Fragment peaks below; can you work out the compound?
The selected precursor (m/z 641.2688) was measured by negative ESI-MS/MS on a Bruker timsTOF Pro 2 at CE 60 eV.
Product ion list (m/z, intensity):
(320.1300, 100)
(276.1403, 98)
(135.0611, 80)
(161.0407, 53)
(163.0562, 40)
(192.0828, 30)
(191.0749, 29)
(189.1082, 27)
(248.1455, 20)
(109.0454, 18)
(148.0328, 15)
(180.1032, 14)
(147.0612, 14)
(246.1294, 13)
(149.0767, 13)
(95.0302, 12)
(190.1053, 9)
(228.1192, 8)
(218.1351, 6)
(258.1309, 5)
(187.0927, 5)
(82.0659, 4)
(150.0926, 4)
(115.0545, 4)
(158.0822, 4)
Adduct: [2M-H]-
Neutral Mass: 321.1376
Formula: C17H20FNO4
Rdbe: 8
Smiles: O=C(O)CN(C(=O)C1CC1c1cccc(F)c1)C1CCOCC1
